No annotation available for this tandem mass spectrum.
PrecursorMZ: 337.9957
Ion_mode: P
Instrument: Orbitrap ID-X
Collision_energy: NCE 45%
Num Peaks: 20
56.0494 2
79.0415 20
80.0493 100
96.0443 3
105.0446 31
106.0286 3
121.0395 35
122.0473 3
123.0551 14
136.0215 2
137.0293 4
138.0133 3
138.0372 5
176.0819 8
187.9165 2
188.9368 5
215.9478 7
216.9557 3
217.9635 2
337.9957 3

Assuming [M+H]+, subtracting the adduct gives 337.9957 - 1.0073 = 336.9884 Da for the neutral.
Elemental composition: C13H12BrN3OS, -0.1 ppm, RDBE 9.
How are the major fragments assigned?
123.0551 C6H7N2O+, loss of C7H6BrNS
121.0395 C6H5N2O+, loss of C7H8BrNS
105.0446 C6H5N2+, loss of C7H8BrNOS
80.0493 C5H6N+, loss of C8H7BrN2OS
79.0415 C5H5N+, loss of C8H8BrN2OS
Identified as CCC(=NNC(=O)c1cccnc1)c1ccc(Br)s1 (molecular formula C13H12BrN3OS).
